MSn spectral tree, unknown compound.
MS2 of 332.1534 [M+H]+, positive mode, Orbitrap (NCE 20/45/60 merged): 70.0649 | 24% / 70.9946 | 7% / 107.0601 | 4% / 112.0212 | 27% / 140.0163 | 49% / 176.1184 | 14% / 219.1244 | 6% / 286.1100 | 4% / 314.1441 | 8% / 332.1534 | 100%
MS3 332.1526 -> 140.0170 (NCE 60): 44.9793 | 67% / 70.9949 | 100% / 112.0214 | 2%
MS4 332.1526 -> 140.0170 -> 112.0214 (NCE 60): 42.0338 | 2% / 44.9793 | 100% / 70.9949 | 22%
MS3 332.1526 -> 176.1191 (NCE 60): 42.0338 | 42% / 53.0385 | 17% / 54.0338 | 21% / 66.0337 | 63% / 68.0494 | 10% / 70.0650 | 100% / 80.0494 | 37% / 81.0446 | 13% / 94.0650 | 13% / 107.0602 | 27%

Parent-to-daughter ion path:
C16H22N5OS+ -(C10H16N4)-> C6H6NOS+ -(CO)-> C5H6NS+
C16H22N5OS+ -(C6H8N2OS)-> C10H14N3+
Give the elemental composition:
C16H21N5OS
Give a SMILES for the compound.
C1CCCN1c1cc(C)nc(CNC(=O)c2sc(C)nc2C)n1
